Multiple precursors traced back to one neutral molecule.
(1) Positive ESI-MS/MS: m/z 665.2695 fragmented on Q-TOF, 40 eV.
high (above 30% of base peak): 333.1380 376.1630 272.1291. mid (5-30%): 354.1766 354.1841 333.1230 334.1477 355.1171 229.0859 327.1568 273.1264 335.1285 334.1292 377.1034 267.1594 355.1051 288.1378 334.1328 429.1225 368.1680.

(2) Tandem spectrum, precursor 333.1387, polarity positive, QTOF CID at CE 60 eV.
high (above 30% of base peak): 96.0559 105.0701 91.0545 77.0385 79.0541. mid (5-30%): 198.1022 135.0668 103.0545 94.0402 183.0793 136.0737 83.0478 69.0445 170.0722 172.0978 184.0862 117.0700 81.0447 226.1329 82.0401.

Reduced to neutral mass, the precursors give 332.1311 from 665.2695 as [2M+H]+, 332.1314 from 333.1387 as [M+H]+.
Question: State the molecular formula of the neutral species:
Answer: C16H20N4O2S
Question: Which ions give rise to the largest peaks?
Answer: from the [M+H]+ precursor, 135.0668 C6H7N4+, 105.0701 C8H9+, 96.0559 C4H6N3+, 91.0545 C7H7+, 77.0385 C6H5+
Question: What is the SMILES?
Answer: CCc1ccc(S(=O)(=O)Nc2ccn(CCC#N)n2)cc1CC
